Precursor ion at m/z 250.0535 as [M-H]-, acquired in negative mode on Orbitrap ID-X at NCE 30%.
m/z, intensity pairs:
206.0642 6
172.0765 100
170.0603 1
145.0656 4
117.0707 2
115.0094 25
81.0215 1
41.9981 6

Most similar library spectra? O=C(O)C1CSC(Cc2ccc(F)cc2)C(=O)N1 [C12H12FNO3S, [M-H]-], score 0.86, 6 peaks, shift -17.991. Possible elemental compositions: C7H13F4NO2S (+1.8 ppm), C10H15F2NS2 (-2.5 ppm), C12H13NO3S (-3.3 ppm), C6H12F3NO6 (-3.6 ppm); 9 CHNOPSFCl formulas within 5 ppm. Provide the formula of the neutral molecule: C12H13NO3S. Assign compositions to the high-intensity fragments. 206.0642 C11H12NOS-, 172.0765 C11H10NO-, 145.0656 C10H9O-, 115.0094 C4H5NOS-, 41.9981 CNO-. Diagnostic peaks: 41.9981 = cyanate. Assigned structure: O=C(O)C1CSC(Cc2ccccc2)C(=O)N1.
